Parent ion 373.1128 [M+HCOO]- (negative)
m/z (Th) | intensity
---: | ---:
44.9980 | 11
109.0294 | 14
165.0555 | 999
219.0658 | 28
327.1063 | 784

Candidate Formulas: C11H19ClF6N2 (+1.5 ppm), C15H19F2N2O2P (-1.9 ppm), C17H17FN4S (-3.7 ppm), C15H20O8 (-3.7 ppm); 31 CHNOPSFCl formulas within 5 ppm
Formula: C15H20O8
Precursor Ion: C16H21O10-
Fragments: 327.1063 C15H19O8-, 165.0555 C9H9O3-
Smiles: CC(=O)c1c(C)cc(OC2OC(CO)C(O)C(O)C2O)cc1O
Instrument: Orbitrap ID-X
Collision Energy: NCE 15
